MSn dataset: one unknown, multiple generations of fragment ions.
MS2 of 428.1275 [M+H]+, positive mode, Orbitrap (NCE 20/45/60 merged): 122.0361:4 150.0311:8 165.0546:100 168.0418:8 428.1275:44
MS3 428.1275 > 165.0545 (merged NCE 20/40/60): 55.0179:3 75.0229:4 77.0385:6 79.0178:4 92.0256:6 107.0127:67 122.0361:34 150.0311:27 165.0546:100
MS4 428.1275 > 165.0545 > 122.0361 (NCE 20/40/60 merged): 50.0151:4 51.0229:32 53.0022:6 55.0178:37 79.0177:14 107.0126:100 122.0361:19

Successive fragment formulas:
C21H22N3O5S+ -(C12H13N3O2S)-> C9H9O3+ -(C2H3O)-> C7H6O2+
FORMULA	C21H21N3O5S
SMILES	n1nc(S(=O)(=O)CC)ccc1-c1ccc(NC(=O)c2c(OC)cccc2OC)cc1
NAME	N-(4-(6-(ethylsulfonyl)pyridazin-3-yl)phenyl)-2,6-dimethoxybenzamide
